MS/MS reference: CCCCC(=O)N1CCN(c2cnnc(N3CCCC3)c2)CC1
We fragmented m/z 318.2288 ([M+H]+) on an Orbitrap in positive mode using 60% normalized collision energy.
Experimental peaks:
#m/z,intensità [%]
154.122,100
70.065,53
191.129,48
234.172,45
318.230,25
177.113,23
